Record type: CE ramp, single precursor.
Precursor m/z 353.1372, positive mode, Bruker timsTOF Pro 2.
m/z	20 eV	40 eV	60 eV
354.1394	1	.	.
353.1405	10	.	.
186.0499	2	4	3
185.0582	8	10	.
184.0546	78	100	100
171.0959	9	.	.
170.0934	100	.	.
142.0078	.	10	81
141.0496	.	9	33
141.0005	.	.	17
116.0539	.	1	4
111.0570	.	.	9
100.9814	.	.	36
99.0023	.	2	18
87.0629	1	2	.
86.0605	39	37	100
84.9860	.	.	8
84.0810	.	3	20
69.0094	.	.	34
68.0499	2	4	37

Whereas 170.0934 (C7H12N3O2+) is the most intense fragment under gentle conditions, 184.0546 (C7H10N3OS+) prevails under harsh ones.
{"adduct": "[M+H]+", "formula": "C14H20N6O3S", "smiles": "Cc1noc(C2CC(O)CN2C(=O)Nc2nnc(CC(C)C)s2)n1"}
